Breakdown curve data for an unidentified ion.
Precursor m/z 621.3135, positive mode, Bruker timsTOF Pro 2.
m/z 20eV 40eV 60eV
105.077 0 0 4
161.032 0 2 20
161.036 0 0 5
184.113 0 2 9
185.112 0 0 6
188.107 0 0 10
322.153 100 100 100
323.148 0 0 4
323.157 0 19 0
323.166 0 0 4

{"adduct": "[2M+Na]+", "fragments": "322.153 C17H21N3NaO2+; 188.107 C12H14NO+; 161.032 C6H6N2NaO2+", "formula": "C17H21N3O2", "smiles": "C=CCN(CCc1ccccc1)C(=O)NCc1cc(C)on1"}
